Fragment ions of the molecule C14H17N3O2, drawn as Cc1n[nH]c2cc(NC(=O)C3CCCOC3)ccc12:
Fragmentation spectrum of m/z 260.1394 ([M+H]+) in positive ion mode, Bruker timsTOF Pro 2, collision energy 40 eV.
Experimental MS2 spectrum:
(67.054,0.04) (80.049,0.10) (85.065,0.02) (107.060,0.19) (108.045,0.04) (119.061,0.03) (121.076,0.09) (131.061,0.09) (132.068,0.06) (133.040,0.03) (133.064,0.09) (146.072,0.10) (148.087,1.00) (149.071,0.10) (160.087,0.10) (174.067,0.14)
CCS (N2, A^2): 165.0
